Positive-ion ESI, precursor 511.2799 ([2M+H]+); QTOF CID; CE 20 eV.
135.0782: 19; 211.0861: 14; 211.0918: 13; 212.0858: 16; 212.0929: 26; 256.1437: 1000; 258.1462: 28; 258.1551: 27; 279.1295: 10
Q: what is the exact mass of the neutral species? 255.1372. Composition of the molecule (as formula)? C15H17N3O. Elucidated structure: O=C(c1ccc(NCc2ccncc2)cc1)N(C)C.
